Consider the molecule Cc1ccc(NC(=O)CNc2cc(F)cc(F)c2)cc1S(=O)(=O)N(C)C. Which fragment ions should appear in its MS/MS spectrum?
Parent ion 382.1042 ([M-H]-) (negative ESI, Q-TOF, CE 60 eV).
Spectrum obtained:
strong (>30%): 105.059 [C7H7N-] 108.012 [C2H6NO2S-] 113.021 [C6H3F2-] 168.027 [C8H4F2NO-] 169.021
medium (5-30%): 63.962 [O2S-] 64.970 [HO2S-] 93.015 [C6H2F-] 128.032 [C6H4F2N-] 132.046 [C8H6NO-] 140.031 274.094
